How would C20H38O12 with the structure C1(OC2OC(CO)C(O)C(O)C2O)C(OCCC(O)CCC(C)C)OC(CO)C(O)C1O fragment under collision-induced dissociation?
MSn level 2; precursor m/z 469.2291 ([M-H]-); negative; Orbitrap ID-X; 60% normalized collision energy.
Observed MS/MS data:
Abundant (over 30%): 101.024, 85.029, 71.014, 59.013
Less abundant (5 to 30%): 113.024, 95.014, 89.024, 83.014, 73.029, 57.034, 55.019
